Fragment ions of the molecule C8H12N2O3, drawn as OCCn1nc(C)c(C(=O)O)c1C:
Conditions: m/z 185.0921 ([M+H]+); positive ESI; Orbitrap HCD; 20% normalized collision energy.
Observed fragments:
n  m/z  rel. int. (%)  assignment
1  97.0758  4  C5H9N2+
2  123.0914  6  C7H11N2+
3  141.0656  10  C6H9N2O2+
4  141.1020  5  C7H13N2O+
5  167.0813  12  C8H11N2O2+
6  185.0918  100  C8H13N2O3+
